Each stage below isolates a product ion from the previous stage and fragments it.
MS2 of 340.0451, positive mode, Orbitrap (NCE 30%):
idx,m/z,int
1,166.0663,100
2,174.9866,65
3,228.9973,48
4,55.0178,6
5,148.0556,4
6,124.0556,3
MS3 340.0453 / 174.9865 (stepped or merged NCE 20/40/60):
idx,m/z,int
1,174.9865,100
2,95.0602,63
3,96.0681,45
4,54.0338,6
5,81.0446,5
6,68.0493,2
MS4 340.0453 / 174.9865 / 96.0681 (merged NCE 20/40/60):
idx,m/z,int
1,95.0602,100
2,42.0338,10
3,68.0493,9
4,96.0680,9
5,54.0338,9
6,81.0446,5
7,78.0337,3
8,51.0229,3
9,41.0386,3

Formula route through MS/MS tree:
C14H16BrFN3O+, minus C9H8FNO gives C5H8BrN2+, minus Br gives C5H8N2+
adduct: [M+H]+
formula: C14H15BrFN3O
smiles: C(CC(=O)Nc1ccc(F)cc1)n1nc(C)c(Br)c1C
name: 3-(4-bromo-3,5-dimethyl-1H-pyrazol-1-yl)-N-(4-fluorophenyl)propanamide
